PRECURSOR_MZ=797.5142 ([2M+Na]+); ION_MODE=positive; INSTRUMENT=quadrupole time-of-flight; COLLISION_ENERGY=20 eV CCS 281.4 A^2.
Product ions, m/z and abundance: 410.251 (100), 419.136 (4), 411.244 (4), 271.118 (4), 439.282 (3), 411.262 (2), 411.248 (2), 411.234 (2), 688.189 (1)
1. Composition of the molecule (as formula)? C21H33N5O2
2. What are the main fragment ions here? 271.118 C14H15N4O2+
3. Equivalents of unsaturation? 8
4. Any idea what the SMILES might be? O=C(CN1CCCN(c2cncc(OCC3CCCC3)n2)CC1)N1CCCC1
